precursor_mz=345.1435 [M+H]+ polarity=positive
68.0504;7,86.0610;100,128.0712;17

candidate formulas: C9H19F3N8OS (+2.2 ppm), C16H19F3N2O3 (+4.2 ppm), C18H26ClFOS (-4.3 ppm), C15H30Cl2O2S (+5.4 ppm); 69 CHNOPSFCl formulas within 10 ppm
formula: C16H19F3N2O3
fragments: 128.0712 C6H10NO2+, 86.0610 C4H8NO+, 68.0504 C4H6N+
smiles: CC(=O)N1CC(O)CC1C(=O)NC(c1cccc(C)c1)C(F)(F)F
instrument: Bruker timsTOF Pro 2
collision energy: 40 eV
